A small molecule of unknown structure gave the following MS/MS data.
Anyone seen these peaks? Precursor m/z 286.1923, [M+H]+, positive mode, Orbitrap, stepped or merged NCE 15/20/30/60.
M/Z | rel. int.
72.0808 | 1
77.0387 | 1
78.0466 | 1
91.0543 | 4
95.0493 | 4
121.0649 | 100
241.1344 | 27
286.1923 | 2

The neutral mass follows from [M+H]+ as 286.1923 - 1.0073 = 285.1850 Da.
Candidates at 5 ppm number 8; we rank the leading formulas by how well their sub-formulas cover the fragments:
C14H24FN3O2 -0.8 ppm, 100%
C15H28NO2P -2.6 ppm, 100%
C17H23N3O +3.2 ppm, 100%
C9H25ClFN7 +2.2 ppm, 93%
Rather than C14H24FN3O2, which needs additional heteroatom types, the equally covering C17H23N3O is selected (+3.2 ppm, RDBE 8).
Can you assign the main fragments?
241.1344 C15H17N2O+, loss of dimethylamine or ethylamine (C2H7N)
121.0649 C8H9O+, loss of C9H15N3; methoxybenzyl
95.0493 C6H7O+, loss of C11H17N3
91.0543 C7H7+, loss of C10H17N3O; benzyl/tropylium
Fragment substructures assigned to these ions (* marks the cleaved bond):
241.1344 *CCN(Cc1ccc(OC)cc1)c1ccccn1
121.0649 *Cc1ccc(OC)cc1
95.0493 *Oc1ccc(*)cc1
91.0543 *Cc1ccc(*)cc1
The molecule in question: Mepyramine (C17H23N3O), SMILES COc1ccc(CN(CCN(C)C)c2ccccn2)cc1.
